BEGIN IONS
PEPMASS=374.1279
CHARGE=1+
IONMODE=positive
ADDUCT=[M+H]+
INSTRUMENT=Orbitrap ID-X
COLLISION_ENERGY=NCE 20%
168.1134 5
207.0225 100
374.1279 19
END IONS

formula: C17H19N5O3S
precursor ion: C17H20N5O3S+
fragments: 207.0225 C9H7N2O2S+, 168.1134 C8H14N3O+
rdbe: 11
smiles: Cc1noc(C2CCN(C(=O)CCc3nnc(-c4ccsc4)o3)CC2)n1
